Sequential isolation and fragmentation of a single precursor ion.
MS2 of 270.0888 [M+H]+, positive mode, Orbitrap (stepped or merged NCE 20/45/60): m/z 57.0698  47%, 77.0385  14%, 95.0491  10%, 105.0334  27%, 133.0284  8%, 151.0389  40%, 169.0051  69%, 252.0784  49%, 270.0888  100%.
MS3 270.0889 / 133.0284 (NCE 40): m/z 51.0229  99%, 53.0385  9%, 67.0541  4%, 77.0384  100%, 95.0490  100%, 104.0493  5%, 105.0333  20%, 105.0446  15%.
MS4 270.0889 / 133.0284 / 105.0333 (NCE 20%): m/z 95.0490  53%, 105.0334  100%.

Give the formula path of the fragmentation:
C13H17ClNO3+, minus C5H12ClNO gives C8H5O2+, minus CO gives C7H5O+
Candidate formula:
C13H16ClNO3
Molecular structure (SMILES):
CC(C)(C)C(=O)NCc1ccc(Cl)c(C(=O)O)c1
